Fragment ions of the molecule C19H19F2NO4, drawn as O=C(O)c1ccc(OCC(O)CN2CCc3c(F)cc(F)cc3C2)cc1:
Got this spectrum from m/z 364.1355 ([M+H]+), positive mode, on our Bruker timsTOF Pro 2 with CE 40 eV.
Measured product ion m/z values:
HIGH (above 30% of base peak): 182.078, 208.094 | MID (5-30%): 151.039, 153.052, 168.063, 194.078, 206.078, 226.105
CCS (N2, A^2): 186.1
